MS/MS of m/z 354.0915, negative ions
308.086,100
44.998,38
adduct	[M+HCOO]-
formula	C17H15N3OS
precursor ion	C18H16N3O3S-
name	N-{[4-(4-METHYL-1,3-THIAZOL-2-YL)PHENYL]METHYL}PYRIDINE-3-CARBOXAMIDE
smiles	Cc1csc(-c2ccc(CNC(=O)c3cccnc3)cc2)n1
instrument	Orbitrap ID-X
collision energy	NCE 15%
